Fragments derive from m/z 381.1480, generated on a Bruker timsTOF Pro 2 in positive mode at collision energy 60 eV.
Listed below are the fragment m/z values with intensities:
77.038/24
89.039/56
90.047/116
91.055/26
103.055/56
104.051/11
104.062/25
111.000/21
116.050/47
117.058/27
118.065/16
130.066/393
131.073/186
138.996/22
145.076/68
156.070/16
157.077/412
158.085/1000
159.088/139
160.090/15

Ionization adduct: [M+H]+
State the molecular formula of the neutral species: C21H21ClN4O
Structure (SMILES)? O=C(c1ccc(Cl)cc1)N1CCN(Cc2ccc(-n3ccnc3)cc2)CC1
